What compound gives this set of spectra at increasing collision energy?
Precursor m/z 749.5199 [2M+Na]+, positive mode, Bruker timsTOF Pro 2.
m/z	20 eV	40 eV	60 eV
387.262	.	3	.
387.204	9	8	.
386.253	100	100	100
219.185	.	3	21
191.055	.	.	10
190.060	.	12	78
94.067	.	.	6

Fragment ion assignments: 386.253 C19H33N5NaO2+; 190.060 C7H9N3NaO2+
What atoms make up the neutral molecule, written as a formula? C19H33N5O2
What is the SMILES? COCCn1cc(NC(=O)N2CCCC(CN3CCC(C)CC3)C2)cn1
